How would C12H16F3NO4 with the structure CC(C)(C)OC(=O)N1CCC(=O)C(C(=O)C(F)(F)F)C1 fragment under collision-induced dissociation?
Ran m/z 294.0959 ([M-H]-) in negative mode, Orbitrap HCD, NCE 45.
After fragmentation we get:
41.998 (100, CNO-), 123.006 (92), 194.043 (72), 159.032 (35), 68.995 (27, CF3-), 165.016 (24), 124.040 (20, C6H6NO2-), 111.006 (9, C3H2F3O-), 191.990 (6, C6HF3NO3-), 192.027 (6), 192.004 (5), 294.096 (4, C12H15F3NO4-)
